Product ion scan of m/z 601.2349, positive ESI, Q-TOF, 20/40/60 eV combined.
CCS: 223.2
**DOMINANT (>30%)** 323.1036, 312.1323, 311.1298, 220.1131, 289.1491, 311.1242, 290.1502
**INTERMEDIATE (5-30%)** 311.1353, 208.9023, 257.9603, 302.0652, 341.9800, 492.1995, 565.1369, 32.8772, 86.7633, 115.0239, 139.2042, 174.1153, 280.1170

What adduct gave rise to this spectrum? [2M+H]+
MONOISOTOPIC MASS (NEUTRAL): 300.1144
Formula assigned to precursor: C26H41N4O8S2+
Which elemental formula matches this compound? C13H20N2O4S
Total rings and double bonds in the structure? 5
Functional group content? amide; methoxy; sulfonamide; benzene ring
Proposed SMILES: CCC(C)(C)NS(=O)(=O)c1ccc(OC)c(C(N)=O)c1
Identity: 2-methoxy-5-[(2-methylbutan-2-yl)sulfamoyl]benzamide
